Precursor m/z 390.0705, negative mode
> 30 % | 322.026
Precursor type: [M+Cl]-. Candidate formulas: C17H22ClNO3S (+0.6 ppm), C13H23FNO5PS (-2.1 ppm), C13H20F3N3OS2 (+3.1 ppm), C13H20F2NO6P (+4.1 ppm), C11H22F4NO3PS (+4.7 ppm); 45 CHNOPSFCl formulas within 5 ppm. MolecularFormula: C17H22ClNO3S. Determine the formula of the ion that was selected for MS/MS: C17H22Cl2NO3S-. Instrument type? Orbitrap ID-X. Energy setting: merged NCE 15/20/60.
